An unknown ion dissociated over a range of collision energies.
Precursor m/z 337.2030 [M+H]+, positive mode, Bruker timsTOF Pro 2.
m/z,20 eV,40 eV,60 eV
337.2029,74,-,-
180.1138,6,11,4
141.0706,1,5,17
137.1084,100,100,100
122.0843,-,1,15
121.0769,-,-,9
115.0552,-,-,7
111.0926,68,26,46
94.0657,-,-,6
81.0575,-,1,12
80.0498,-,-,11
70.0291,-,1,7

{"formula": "C20H24N4O", "smiles": "C(NC(=O)NC(C)c1c(C)nn(C)c1C)c1ccc2ccccc2c1", "name": "1-[(naphthalen-2-yl)methyl]-3-[1-(1,3,5-trimethyl-1H-pyrazol-4-yl)ethyl]urea"}
